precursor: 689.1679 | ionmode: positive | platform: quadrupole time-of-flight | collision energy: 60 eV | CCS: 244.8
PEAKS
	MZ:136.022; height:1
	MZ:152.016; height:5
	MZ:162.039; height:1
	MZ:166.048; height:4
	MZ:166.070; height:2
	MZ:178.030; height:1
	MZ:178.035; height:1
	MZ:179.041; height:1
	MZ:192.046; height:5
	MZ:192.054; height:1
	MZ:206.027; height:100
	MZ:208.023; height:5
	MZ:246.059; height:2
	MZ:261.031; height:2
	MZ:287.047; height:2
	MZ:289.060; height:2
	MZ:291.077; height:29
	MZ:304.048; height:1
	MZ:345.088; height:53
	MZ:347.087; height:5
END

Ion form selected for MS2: [2M+H]+. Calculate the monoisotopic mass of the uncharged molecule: 344.0806. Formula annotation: C15H15F3N2O2S. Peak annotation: 345.088 C15H16F3N2O2S+, 291.077 C12H14F3N2OS+, 206.027 C10H8NO2S+, 166.048 C6H7F3NO+, 152.016 C7H6NOS+. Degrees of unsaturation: 8. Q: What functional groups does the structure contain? amide, lactam, thioether, benzene ring, trifluoromethyl. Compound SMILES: C(F)(F)(F)CN(CC=C)C(=O)c1ccc2c(c1)NC(=O)CCS2. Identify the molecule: 4-oxo-N-(prop-2-en-1-yl)-N-(2,2,2-trifluoroethyl)-2,3,4,5-tetrahydro-1,5-benzothiazepine-7-carboxamide.
